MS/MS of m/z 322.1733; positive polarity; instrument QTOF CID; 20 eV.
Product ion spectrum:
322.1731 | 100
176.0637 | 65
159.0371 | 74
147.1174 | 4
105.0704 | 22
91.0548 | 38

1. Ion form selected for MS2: [M+H]+
2. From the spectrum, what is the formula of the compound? C17H21F2N3O
3. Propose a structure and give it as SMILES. CC(C)C(CNC(=O)c1ccn(CC(F)F)n1)c1ccccc1
